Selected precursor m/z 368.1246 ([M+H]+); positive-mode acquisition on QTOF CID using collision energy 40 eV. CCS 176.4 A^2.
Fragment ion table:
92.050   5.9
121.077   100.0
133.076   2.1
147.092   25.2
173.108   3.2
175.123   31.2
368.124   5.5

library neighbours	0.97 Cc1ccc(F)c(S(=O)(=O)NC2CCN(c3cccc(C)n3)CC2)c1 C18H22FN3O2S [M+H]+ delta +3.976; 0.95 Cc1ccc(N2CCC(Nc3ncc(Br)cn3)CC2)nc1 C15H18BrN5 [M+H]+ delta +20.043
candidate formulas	C17H19F2N3O2S (+2.0 ppm), C13H19F2N3O7 (-4.9 ppm), C11H24ClF2N3O4S (+7.9 ppm); 107 CHNOPSFCl formulas within 10 ppm
formula	C17H19F2N3O2S
smiles	Cc1cccc(N2CCC(NS(=O)(=O)c3cccc(F)c3F)CC2)n1
